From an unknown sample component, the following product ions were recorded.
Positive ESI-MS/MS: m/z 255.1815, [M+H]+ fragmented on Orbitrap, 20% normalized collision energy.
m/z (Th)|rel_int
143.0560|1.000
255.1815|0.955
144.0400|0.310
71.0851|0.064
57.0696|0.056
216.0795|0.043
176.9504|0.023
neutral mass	254.1743
precursor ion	C12H23N4O2+
fragments	143.0560 C4H7N4O2+; 71.0851 C5H11+; 57.0696 C4H9+
diagnostic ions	57.0696 = butyl cation
formula	C12H22N4O2
rdbe	4
groups	amide
smiles	CCCCC(CC)CNC(=O)c1nn(C)c(=O)[nH]1
